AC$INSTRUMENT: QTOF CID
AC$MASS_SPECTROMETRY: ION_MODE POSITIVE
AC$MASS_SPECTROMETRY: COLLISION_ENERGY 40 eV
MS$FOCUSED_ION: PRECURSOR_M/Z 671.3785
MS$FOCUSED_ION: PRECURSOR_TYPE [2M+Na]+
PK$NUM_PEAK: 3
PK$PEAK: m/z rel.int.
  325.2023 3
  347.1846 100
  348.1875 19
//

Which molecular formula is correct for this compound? C19H24N4O
